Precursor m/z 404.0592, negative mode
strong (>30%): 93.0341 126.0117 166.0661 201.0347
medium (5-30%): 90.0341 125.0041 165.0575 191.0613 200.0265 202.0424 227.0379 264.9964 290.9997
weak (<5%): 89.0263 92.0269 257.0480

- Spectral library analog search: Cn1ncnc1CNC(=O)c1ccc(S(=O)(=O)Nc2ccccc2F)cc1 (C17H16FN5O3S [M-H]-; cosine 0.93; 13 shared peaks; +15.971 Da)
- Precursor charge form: [M-H]-
- Formula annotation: C17H16ClN5O3S
- Which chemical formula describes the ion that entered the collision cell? C17H15ClN5O3S-
- Can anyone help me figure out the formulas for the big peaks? 290.9997 C13H8ClN2O2S-; 126.0117 C6H5ClN-; 90.0341 C6H4N-
- Molecule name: 4-[(2-chlorophenyl)sulfamoyl]-N-[(1-methyl-1H-1,2,4-triazol-5-yl)methyl]benzamide
- Structure, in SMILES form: Cn1ncnc1CNC(=O)c1ccc(S(=O)(=O)Nc2ccccc2Cl)cc1
- Instrument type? Bruker timsTOF Pro 2
- Energy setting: 60 eV
- Collision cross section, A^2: 198.3
